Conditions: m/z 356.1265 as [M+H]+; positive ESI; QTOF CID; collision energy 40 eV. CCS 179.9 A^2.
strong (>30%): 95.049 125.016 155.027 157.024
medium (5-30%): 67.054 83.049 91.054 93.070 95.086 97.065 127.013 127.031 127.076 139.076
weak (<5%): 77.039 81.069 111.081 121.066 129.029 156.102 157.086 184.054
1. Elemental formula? C17H22ClNO5
2. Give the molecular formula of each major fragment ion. 155.027 C8H8ClO+; 125.016 C7H6Cl+; 95.049 C6H7O+
3. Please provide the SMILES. COc1ccc(Cl)cc1CC(=O)NCC(C(=O)O)C1CCOCC1
4. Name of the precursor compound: 3-[2-(5-chloro-2-methoxyphenyl)acetamido]-2-(oxan-4-yl)propanoic acid
